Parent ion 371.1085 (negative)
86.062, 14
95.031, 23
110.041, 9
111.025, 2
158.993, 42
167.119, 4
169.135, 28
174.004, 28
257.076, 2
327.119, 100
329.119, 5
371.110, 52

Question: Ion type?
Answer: [M-H]-
Question: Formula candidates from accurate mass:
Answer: C16H21FN2O5S (+0.7 ppm), C18H23Cl2FN2O (-3.7 ppm), C15H22FN4O2PS (-7.4 ppm), C18H23F2O2PS (+9.0 ppm), C13H17FN6O6 (-9.6 ppm); 128 CHNOPSFCl formulas within 10 ppm
Question: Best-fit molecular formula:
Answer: C16H21FN2O5S
Question: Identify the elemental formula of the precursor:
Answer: C16H20FN2O5S-
Question: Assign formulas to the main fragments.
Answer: 327.119 C15H20FN2O3S-; 174.004 C6H5FNO2S-; 158.993 C6H4FO2S-
Question: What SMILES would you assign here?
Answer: CC(C)C(=O)NC1CCCN(S(=O)(=O)c2cc(F)cc(C(=O)O)c2)C1
Question: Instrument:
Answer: Bruker timsTOF Pro 2
Question: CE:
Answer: 20/40/60 eV combined
Question: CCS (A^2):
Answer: 179.4
